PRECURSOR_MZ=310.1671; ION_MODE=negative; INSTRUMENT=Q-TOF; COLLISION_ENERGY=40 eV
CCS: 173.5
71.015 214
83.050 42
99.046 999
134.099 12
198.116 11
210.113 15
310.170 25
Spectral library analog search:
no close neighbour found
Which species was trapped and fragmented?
[M-H]-
So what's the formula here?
C16H25NO5
Main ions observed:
99.046 C5H7O2-; 83.050 C5H7O-; 71.015 C3H3O2-
Connectivity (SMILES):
O=C(OC1CCCC1)N1CCCC(O)(C2(C(=O)O)CCC2)C1
